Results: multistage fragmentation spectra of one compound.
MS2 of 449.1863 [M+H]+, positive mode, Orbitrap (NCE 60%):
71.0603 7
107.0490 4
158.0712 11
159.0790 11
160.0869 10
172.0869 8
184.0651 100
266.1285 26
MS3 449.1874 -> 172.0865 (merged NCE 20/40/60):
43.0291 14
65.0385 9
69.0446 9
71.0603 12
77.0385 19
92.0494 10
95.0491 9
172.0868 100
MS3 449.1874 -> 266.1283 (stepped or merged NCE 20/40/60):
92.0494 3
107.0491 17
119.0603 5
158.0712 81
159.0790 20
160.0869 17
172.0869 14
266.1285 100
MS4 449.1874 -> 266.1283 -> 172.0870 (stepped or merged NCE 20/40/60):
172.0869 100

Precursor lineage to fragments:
C22H25N8OS+ -(C12H15N5OS)-> C10H10N3+
C22H25N8OS+ -(C6H9N5S)-> C16H16N3O+ -(C6H6O)-> C10H10N3+
{"formula": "C22H24N8OS", "smiles": "n1nc(SCc2nc(N)nc(N(C)C)n2)n(-c2ccccc2)c1CCc1ccccc1O"}
